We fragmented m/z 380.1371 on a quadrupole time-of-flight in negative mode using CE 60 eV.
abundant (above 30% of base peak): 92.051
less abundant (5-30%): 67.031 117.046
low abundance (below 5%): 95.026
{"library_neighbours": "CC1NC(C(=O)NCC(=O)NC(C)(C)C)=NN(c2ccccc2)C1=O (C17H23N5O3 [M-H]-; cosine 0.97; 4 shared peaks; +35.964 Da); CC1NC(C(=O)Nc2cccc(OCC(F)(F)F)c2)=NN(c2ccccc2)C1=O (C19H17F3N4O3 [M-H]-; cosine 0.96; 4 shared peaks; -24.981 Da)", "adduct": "[M-H]-", "candidate_formulas": "C12H16F5N9 (-1.3 ppm), C19H19N5O4 (+1.8 ppm), C12H21F6N5S (+5.7 ppm), C24H19N3O2 (-8.8 ppm); 98 CHNOPSFCl formulas within 10 ppm", "formula": "C19H19N5O4", "fragments": "117.046 C7H5N2-; 92.051 C6H6N-; 67.031 C3H3N2-", "smiles": "CC1NC(C(=O)Nc2cccc(OCC(N)=O)c2)=NN(c2ccccc2)C1=O"}
